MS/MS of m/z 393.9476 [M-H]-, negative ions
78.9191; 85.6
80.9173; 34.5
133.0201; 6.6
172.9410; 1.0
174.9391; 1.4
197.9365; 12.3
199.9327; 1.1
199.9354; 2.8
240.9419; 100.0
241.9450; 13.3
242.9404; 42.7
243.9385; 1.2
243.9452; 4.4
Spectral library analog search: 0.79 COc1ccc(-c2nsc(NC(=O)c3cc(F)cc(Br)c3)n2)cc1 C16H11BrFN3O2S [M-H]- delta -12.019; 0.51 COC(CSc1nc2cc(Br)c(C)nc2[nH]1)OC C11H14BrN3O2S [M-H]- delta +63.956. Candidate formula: C15H8BrF2N3OS. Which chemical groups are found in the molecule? amide; benzene ring; aryl fluoride; aryl bromide. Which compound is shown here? 3-bromo-5-fluoro-N-[3-(4-fluorophenyl)-1,2,4-thiadiazol-5-yl]benzamide. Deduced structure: O=C(Nc1nc(-c2ccc(F)cc2)ns1)c1cc(F)cc(Br)c1. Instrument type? Bruker timsTOF Pro 2. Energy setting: 60 eV. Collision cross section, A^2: 178.3.
